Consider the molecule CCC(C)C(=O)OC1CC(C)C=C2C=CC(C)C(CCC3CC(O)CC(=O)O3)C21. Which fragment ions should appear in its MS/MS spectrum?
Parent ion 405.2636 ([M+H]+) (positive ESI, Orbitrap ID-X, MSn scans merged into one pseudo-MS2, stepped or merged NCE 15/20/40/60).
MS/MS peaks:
	199.148; 100 (C15H19+)
	143.085; 71 (C11H11+)
	225.164; 52 (C17H21+)
	128.062; 47 (C10H8+)
	285.185; 41 (C19H25O2+)
	243.174; 38 (C17H23O+)
	173.132; 34 (C13H17+)
	267.174; 22 (C19H23O+)
	169.101; 21 (C13H13+)
	131.085; 19 (C10H11+)
	145.101; 18 (C11H13+)
	201.164; 16 (C15H21+)
	105.070; 14 (C8H9+)
	157.101; 14 (C12H13+)
	159.117; 13 (C12H15+)
	79.054; 13 (C6H7+)
	249.164; 12 (C19H21+)
	81.070; 11 (C6H9+)
	303.196; 11 (C19H27O3+)
	239.179; 11 (C18H23+)
